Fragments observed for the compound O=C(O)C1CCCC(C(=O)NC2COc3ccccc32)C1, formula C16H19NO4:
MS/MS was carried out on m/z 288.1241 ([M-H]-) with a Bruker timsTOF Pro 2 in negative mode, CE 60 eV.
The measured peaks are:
93.0337;100[C6H5O-] 106.0420;14[C7H6O-]
107.0492;93[C7H7O-] 117.0345;6[C8H5O-]
118.0294;10[C7H4NO-] 119.0493;6[C8H7O-]
134.0602;5[C8H8NO-] 152.0716;11[C8H10NO2-]
